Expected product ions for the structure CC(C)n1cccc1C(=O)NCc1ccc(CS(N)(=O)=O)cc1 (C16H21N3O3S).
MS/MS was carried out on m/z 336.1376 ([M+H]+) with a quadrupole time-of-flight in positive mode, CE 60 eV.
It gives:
strong (>30%): 104.063 94.029
medium (5-30%): 136.076 120.081 103.055 93.070 91.055 78.047 77.039 68.050 66.034
weak (<5%): 119.051 110.097
Collision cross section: 175.8
